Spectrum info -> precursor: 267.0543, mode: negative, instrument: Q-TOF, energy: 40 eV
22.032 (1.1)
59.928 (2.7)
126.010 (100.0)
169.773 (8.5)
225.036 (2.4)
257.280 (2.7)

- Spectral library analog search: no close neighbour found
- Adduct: [M-H]-
- Chemical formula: C12H13ClN2O3
- Total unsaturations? 7
- Proposed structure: O=C(O)C(=O)NC1CCN(c2ccccc2Cl)C1
- Identify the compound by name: {[1-(2-chlorophenyl)pyrrolidin-3-yl]carbamoyl}formic acid
